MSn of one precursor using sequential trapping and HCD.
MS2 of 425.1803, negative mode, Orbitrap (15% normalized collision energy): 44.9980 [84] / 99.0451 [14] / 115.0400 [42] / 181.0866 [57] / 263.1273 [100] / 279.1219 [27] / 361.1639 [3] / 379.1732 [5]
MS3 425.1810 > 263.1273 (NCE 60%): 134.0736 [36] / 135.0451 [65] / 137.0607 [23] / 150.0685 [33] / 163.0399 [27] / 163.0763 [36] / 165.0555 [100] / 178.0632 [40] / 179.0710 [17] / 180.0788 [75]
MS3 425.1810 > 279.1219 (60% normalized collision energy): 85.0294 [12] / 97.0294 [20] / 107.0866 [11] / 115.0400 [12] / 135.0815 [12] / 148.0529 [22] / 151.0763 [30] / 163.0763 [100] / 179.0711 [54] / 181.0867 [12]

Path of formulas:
C21H29O9- -(C6H10O5)-> C15H19O4-
C21H29O9- -(C6H10O4)-> C15H19O5-
ADDUCT	[M+HCOO]-
FORMULA	C20H28O7
SMILES	CC=C(C)C(=O)OC1C=C(CO)C(=O)C(OC(=O)C(C)=CCO)C1C(C)C
REPORTED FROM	Sphaeranthus confertifolius
